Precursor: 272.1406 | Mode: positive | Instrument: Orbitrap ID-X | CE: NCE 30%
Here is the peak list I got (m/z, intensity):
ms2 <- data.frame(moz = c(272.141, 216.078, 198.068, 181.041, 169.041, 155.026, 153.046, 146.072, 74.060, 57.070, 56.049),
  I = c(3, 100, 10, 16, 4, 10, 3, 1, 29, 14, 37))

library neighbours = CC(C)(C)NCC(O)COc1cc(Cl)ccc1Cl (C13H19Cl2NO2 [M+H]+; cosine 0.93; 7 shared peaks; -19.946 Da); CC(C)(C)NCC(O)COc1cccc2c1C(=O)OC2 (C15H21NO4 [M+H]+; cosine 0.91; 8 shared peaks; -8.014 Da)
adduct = [M+H]+
formula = C14H22ClNO2
fragments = 216.078 C10H15ClNO2+; 198.068 C10H13ClNO+; 181.041 C10H10ClO+; 169.041 C9H10ClO+; 155.026 C8H8ClO+; 74.060 C3H8NO+; 57.070 C4H9+; 56.049 C3H6N+
neutral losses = C4H8 (butene) to 216.078
diagnostic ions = 57.070 = butyl cation
rdbe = 4
class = Benzenoids > Phenol ethers
groups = alcohol; secondary amine; benzene ring; aryl chloride
smiles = Cc1ccc(Cl)c(OCC(O)CNC(C)(C)C)c1
name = Bupranolol
